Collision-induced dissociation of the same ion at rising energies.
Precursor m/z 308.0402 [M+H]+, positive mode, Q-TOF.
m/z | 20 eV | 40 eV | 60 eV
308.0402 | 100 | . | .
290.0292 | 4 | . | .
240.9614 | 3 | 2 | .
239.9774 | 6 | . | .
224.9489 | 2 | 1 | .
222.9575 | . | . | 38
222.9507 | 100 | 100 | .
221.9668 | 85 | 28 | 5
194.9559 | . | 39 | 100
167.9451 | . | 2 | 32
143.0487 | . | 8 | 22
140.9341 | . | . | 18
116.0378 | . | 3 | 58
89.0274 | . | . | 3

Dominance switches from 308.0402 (C13H15BrN3O+) to 194.9559 (C7H4BrN2+) across the collision energy range.
Label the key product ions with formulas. 222.9507 C8H4BrN2O+, 221.9668 C8H5BrN3+, 194.9559 C7H4BrN2+, 116.0378 C7H4N2+. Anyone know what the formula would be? C13H14BrN3O. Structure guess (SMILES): O=C(NCC1CCC1)c1cc(Br)cc2[nH]cnc12.
